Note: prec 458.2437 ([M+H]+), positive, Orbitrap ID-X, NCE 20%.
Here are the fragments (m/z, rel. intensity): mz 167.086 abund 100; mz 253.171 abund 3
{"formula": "C28H31N3O3", "smiles": "COC(=O)C(Cc1ccccc1)NC(=O)N1CCN(C(c2ccccc2)c2ccccc2)CC1"}
